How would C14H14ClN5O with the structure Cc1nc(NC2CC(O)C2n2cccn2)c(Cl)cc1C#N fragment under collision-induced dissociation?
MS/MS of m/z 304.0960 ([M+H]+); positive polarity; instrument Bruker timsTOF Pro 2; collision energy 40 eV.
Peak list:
#Mass, RelativeIntensity (%), Ion
69.046, 18, C3H5N2+
132.056, 18, C7H6N3+
156.068, 17, 
168.033, 100, C7H7ClN3+
180.033, 34, C8H7ClN3+
183.079, 17, 
191.039, 13, C10H8ClN2+
218.049, 52, C11H9ClN3+
